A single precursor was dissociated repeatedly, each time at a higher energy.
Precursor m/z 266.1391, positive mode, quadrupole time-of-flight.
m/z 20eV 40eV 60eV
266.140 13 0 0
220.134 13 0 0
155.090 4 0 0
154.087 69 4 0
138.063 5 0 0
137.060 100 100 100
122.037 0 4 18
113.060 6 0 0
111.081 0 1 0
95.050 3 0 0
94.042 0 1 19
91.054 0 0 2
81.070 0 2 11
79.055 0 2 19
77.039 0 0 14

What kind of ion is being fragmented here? [M+H]+
Main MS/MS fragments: 220.134 C13H18NO2+, 154.087 C8H12NO2+, 137.060 C8H9O2+, 122.037 C7H6O2+, 94.042 C6H6O+, 81.070 C6H9+, 79.055 C6H7+, 77.039 C6H5+
From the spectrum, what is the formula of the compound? C14H19NO4
Give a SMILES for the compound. CCc1cc(C)c(C(=O)NC(C)(C(=O)O)C2CC2)o1
